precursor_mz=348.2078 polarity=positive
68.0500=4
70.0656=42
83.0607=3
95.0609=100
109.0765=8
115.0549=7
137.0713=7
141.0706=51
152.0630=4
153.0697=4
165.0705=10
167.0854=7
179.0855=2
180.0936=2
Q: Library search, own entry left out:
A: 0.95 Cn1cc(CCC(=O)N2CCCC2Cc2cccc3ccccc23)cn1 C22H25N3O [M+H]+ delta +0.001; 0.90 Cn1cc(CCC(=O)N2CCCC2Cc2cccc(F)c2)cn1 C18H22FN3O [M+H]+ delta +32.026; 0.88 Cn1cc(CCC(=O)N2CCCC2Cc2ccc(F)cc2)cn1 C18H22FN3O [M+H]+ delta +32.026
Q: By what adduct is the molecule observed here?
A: [M+H]+
Q: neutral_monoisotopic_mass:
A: 347.1998
Q: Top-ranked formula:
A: C22H25N3O
Q: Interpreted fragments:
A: 141.0706 C11H9+, 95.0609 C5H7N2+, 70.0656 C4H8N+
Q: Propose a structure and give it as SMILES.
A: Cn1cc(CCC(=O)N2CCCC2Cc2ccc3ccccc3c2)cn1
Q: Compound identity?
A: 3-(1-methyl-1H-pyrazol-4-yl)-1-{2-[(naphthalen-2-yl)methyl]pyrrolidin-1-yl}propan-1-one
Q: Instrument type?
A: Bruker timsTOF Pro 2
Q: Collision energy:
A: 60 eV
Q: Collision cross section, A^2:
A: 175.8
